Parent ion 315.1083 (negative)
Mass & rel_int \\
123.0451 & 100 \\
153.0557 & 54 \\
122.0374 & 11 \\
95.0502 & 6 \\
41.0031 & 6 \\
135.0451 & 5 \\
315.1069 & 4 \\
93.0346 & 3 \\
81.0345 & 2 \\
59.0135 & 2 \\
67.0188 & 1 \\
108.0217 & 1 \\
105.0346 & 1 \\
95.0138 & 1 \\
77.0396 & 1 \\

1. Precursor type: [M-H]-
2. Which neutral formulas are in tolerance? C12H22F2O5S (-0.1 ppm), C14H20O8 (-0.8 ppm), C15H21FO4S (+3.5 ppm), C18H18ClFN2 (+4.2 ppm), C11H26ClN2O2PS (+4.6 ppm); 28 CHNOPSFCl formulas within 5 ppm
3. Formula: C14H20O8
4. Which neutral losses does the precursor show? C6H10O5 (an anhydrohexose) to 153.0557
5. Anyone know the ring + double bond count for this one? 5
6. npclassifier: Shikimates and Phenylpropanoids; Phenylethanoids (C6-C2); Phenylethanoids
7. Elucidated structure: OCCc1ccc(OC2OC(CO)C(O)C(O)C2O)c(O)c1
8. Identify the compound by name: 2-Hydroxy-4-(2-hydroxyethyl)phenyl-beta-D-glucopyranoside
9. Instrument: Orbitrap ID-X, MSn scans merged into one pseudo-MS2
10. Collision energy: NCE 20/30/40/60 merged
